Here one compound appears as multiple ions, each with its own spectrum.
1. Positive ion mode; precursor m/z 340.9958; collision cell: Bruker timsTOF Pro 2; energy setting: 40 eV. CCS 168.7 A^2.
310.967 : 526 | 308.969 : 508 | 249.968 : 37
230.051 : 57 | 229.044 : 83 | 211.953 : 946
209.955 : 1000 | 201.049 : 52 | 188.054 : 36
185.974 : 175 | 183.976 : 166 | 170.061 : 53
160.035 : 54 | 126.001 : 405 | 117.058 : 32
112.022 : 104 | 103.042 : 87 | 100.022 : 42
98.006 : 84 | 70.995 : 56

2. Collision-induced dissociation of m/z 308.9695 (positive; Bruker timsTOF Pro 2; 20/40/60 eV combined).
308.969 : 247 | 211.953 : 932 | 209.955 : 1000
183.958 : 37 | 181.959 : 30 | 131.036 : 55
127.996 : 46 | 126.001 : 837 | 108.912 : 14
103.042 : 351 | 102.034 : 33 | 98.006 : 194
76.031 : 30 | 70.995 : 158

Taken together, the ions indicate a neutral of 339.9885 from 340.9958 as [M+H]+, 339.9884 from 308.9695 as [M+H-CH3OH]+.
Q: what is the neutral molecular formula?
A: C13H13BrN2O2S
Q: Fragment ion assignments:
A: from the [M+H-CH3OH]+ precursor, 209.955 C8H5BrNO+; 181.959 C7H5BrN+; 126.001 C5H4NOS+; 98.006 C4H4NS+
Q: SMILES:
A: COCc1c(Br)cccc1NC(=O)c1scnc1C
